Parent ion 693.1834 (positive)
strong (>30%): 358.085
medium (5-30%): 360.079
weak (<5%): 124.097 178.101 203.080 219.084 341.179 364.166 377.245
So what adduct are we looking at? [2M+Na]+
Predicted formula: C14H22ClNO4S
Give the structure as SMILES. CC(C)(C)C(O)CC(CO)NS(=O)(=O)c1ccccc1Cl
Library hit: 2-chloro-N-(1,4-dihydroxy-5,5-dimethylhexan-2-yl)benzene-1-sulfonamide
Instrument: Bruker timsTOF Pro 2
Energy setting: 40 eV
CCS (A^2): 250.0
